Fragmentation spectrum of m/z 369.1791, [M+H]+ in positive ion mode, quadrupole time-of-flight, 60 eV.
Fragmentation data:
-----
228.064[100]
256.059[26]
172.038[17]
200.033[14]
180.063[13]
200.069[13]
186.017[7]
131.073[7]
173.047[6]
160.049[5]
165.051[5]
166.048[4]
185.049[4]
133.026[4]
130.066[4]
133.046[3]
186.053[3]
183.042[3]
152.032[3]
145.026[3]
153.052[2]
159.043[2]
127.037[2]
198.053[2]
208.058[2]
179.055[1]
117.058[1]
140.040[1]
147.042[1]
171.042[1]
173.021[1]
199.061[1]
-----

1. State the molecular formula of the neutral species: C19H23F3N2O2
2. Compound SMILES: CC1CCCCN(C(=O)c2cc(N3CCCC3=O)cc(C(F)(F)F)c2)C1
